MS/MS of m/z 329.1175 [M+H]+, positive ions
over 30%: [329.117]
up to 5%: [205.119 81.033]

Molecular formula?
C15H16N6OS
The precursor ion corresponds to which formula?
C15H17N6OS+
Best-matching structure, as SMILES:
O=C(Cc1cccs1)N1CCN(c2cnn3cnnc3c2)CC1
Record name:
2-(THIOPHEN-2-YL)-1-(4-{[1,2,4]TRIAZOLO[4,3-B]PYRIDAZIN-7-YL}PIPERAZIN-1-YL)ETHAN-1-ONE
Instrument:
Orbitrap ID-X
Which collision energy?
NCE 20
